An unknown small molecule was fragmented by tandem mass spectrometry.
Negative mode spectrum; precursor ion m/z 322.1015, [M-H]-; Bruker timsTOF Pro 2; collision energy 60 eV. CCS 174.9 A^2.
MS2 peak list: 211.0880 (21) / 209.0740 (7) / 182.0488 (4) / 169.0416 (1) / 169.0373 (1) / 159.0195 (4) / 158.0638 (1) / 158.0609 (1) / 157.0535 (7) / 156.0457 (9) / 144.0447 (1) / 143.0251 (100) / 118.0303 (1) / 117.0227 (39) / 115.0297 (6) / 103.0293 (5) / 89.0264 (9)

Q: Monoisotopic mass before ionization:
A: 323.1081
Q: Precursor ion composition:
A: C15H14F2N3O3-
Q: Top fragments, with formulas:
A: 211.0880 C13H11N2O-; 159.0195 C8H3N2O2-; 143.0251 C8H3N2O-; 115.0297 C7H3N2-; 103.0293 C6H3N2-
Q: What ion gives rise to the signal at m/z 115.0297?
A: C7H3N2-
Q: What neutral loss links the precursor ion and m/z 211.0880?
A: C2H3F2NO2
Q: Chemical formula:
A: C15H15F2N3O3
Q: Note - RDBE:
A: 9
Q: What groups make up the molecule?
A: amide, benzene ring
Q: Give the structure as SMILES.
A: NC(=O)c1nc2cc(NC(=O)C3(C(F)F)CCCC3)ccc2o1
